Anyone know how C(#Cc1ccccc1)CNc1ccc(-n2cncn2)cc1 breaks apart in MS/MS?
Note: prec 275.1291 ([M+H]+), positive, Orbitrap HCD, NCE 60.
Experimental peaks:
[106.0524,0.76] / [115.0541,0.80] (C9H7+) / [118.0524,0.29] / [119.0602,0.17] / [132.0556,0.36] / [133.0633,1.00] / [146.0712,0.44] (C8H8N3+) / [160.0742,0.85] (C8H8N4+)
